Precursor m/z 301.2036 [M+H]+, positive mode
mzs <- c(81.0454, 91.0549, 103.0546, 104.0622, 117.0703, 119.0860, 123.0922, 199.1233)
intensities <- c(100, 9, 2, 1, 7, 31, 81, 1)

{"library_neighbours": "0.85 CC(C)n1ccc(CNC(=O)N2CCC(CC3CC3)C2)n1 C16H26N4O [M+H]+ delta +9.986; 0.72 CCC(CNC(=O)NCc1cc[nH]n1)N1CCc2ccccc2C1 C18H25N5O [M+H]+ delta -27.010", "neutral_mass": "300.1950", "formula": "C17H24N4O", "smiles": "CCc1ccccc1CNC(=O)NCc1ccn(C(C)C)n1", "name": "1-[(2-ethylphenyl)methyl]-3-{[1-(propan-2-yl)-1H-pyrazol-3-yl]methyl}urea", "instrument": "Bruker timsTOF Pro 2", "collision_energy": "40 eV"}
